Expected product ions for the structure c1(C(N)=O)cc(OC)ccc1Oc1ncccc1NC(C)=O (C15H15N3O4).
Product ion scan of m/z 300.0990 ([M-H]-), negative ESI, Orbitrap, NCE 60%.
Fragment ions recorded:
107.0479 58
108.0208 568
108.0558 999
134.0349 253
150.0660 111
197.0578 44
225.0526 375 C12H7N3O2-
243.0630 81 C12H9N3O3-
